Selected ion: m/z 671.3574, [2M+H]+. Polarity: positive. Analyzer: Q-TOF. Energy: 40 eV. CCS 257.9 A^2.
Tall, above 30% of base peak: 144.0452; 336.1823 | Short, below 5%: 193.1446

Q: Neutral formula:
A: C19H21N5O
Q: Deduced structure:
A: Cc1ccc(NC2CCN(C(=O)c3ccc4cc[nH]c4c3)CC2)nn1
